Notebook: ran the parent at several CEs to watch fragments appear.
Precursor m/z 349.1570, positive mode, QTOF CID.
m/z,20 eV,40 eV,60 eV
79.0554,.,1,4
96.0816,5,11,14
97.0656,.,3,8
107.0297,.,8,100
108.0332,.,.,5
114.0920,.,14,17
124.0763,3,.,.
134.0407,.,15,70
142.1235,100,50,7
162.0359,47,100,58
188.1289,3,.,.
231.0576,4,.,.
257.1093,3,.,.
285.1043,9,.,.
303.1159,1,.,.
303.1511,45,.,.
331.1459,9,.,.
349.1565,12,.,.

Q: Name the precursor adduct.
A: [M+H]+
Q: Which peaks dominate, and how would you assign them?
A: 303.1511 C17H20FN2O2+; 162.0359 C9H5FNO+; 142.1235 C8H16NO+; 134.0407 C8H5FN+; 114.0920 C6H12NO+; 96.0816 C6H10N+
Q: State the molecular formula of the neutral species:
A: C18H21FN2O4
Q: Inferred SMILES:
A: CCOC1CC(NC(=O)c2cc3cc(F)ccc3[nH]2)(C(=O)O)C1(C)C
Q: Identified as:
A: 3-ethoxy-1-(5-fluoro-1H-indole-2-amido)-2,2-dimethylcyclobutane-1-carboxylic acid
